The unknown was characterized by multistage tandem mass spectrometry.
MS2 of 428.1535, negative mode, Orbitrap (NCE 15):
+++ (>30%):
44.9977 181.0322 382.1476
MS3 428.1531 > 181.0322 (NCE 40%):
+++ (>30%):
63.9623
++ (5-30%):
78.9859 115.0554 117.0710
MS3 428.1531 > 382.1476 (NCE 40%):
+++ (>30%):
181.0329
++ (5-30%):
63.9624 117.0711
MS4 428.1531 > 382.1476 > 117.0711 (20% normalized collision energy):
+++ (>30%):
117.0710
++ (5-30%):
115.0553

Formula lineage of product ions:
C23H26NO5S- -(C14H17NO3)-> C9H9O2S-
C23H26NO5S- -(CH2O2)-> C22H24NO3S- -(C13H15NO3S)-> C9H9-
The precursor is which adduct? [M+HCOO]-. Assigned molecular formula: C22H25NO3S. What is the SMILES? Cc1cccc(C2(NC(=O)C3CCS(=O)(=O)c4ccccc43)CCCC2)c1. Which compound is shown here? N-[1-(3-methylphenyl)cyclopentyl]-1,1-dioxo-3,4-dihydro-2H-1lambda6-benzothiopyran-4-carboxamide.
